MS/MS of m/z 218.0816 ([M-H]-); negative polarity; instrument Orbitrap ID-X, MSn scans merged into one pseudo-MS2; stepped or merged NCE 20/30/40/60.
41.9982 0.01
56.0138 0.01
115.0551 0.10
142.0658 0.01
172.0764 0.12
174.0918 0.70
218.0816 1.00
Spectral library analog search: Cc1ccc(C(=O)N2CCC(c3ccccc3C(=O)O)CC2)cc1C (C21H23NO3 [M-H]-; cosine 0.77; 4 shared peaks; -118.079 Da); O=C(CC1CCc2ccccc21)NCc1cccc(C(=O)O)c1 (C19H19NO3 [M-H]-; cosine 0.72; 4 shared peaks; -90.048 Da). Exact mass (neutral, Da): 219.0895. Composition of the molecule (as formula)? C12H13NO3. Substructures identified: carboxylic acid; amide; benzene ring. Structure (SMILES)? O=C(O)CNC(=O)c1ccc2c(c1)CCC2.
